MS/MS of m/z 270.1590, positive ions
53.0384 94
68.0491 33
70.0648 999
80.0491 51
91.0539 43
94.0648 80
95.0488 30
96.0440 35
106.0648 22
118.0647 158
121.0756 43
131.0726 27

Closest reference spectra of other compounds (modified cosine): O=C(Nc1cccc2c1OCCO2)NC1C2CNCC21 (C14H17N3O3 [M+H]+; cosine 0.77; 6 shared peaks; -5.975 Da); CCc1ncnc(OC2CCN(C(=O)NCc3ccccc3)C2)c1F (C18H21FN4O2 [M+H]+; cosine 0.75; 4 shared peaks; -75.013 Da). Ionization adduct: [M+H]+. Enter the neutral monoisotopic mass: 269.1528. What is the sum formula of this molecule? C16H19N3O. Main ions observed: 121.0756 C7H9N2+; 118.0647 C8H8N+; 96.0440 C5H6NO+; 94.0648 C6H8N+; 91.0539 C7H7+; 80.0491 C5H6N+; 70.0648 C4H8N+; 53.0384 C4H5+. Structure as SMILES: N#CC1(CC(=O)N2CCC(Nc3ccccc3)C2)CC1. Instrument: Orbitrap ID-X. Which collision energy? 60% (normalized).
